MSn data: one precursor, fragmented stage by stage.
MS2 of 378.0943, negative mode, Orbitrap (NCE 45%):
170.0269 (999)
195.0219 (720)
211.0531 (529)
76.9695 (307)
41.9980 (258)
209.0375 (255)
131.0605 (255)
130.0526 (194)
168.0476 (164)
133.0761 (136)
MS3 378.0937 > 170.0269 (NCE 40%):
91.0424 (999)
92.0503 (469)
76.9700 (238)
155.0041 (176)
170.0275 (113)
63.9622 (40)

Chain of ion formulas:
C17H20N3O3S2- -(C10H12N2OS)-> C7H8NO2S-
- Precursor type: [M-H]-
- Which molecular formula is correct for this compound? C17H21N3O3S2
- Can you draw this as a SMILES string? CCCc1cc(C(=O)NN=C(C)c2ccc(NS(C)(=O)=O)cc2)cs1
